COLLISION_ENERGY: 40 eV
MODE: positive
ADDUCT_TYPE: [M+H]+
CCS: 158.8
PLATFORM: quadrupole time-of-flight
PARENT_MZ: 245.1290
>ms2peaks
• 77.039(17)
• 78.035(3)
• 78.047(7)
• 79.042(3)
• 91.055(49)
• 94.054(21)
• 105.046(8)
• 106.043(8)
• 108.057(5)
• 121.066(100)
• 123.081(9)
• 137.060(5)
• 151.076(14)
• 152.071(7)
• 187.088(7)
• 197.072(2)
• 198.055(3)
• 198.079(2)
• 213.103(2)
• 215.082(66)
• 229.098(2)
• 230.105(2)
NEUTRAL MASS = 244.1212
FORMULA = C14H16N2O2
PRECURSOR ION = C14H17N2O2+
DIAGNOSTIC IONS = 91.055 = benzyl/tropylium, 77.039 = phenyl
SMILES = COc1ccc(OC)c(CNc2cccnc2)c1
